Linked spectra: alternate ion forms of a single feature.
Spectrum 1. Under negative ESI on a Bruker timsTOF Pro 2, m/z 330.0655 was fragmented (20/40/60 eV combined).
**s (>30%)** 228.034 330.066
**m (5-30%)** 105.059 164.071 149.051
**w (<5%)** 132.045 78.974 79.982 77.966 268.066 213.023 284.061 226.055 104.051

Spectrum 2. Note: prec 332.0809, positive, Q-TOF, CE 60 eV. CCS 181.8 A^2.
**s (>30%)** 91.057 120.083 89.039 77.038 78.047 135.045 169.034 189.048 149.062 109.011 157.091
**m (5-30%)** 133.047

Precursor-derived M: 331.0728 from 330.0655 as [M-H]-, 331.0736 from 332.0809 as [M+H]+.
1. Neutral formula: C13H17NO7S
2. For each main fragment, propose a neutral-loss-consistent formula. from the [M-H]- precursor, 228.034 C9H10NO4S-
3. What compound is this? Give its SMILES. C(NS(=O)(=O)c1cccc(C(=O)OC)c1C)C(C)(O)C(=O)O
